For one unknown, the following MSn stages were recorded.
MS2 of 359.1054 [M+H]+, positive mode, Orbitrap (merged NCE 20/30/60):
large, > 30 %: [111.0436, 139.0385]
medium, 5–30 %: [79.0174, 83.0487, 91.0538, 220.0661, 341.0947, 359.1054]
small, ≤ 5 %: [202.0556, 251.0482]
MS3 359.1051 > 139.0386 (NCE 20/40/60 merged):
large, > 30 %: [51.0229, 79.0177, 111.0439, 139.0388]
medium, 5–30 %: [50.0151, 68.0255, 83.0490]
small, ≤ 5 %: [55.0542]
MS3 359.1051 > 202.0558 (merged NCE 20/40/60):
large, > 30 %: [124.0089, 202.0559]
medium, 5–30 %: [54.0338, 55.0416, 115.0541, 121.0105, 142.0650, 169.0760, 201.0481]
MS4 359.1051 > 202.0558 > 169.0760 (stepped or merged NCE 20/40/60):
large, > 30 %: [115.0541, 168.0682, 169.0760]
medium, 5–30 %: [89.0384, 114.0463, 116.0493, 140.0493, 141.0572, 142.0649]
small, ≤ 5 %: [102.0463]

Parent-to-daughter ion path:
C18H19N2O4S+ -(C11H12N2OS)-> C7H7O3+
C18H19N2O4S+ -(C7H9O4)-> C11H10N2S+ -(HS)-> C11H9N2+
Formula: C18H18N2O4S
Smiles: COC(=O)c1ccc(CSc2ncc(CO)n2Cc2ccccc2)o1
